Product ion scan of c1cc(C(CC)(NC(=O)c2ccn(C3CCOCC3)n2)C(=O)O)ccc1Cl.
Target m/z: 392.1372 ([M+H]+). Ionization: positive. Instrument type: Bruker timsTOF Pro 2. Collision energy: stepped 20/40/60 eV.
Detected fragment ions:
95.0248	89
112.0515	91
113.0165	14
125.0160	25
141.0112	79
168.0583	25
169.0422	23
196.1088	19
197.0374	38
262.0747	31
308.0808	28
392.1384	100
Ion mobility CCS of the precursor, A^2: 194.2
